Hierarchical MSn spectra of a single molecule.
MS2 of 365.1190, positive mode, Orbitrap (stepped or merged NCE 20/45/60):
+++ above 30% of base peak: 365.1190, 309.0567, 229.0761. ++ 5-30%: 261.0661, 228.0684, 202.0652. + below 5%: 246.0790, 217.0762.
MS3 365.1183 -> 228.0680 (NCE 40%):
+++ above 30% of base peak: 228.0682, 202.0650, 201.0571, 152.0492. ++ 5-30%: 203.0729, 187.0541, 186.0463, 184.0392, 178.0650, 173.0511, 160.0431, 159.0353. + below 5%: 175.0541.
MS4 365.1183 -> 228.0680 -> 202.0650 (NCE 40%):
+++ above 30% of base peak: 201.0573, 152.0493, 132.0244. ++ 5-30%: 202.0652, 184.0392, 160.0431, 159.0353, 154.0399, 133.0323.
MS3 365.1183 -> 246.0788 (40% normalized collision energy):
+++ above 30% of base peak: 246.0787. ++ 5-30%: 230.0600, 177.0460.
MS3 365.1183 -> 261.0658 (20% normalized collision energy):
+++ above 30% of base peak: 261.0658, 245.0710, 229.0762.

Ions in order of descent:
C15H18FN6O2S+ -(C4H11NO2S)-> C11H7FN5+ -(CN)-> C10H7FN4+
adduct: [M+H]+
formula: C15H17FN6O2S
class: Bipyridines and oligopyridines
smiles: CC(C)(C)NS(=O)(=O)c1cncc(-c2cc(F)c3nc(N)nn3c2)c1
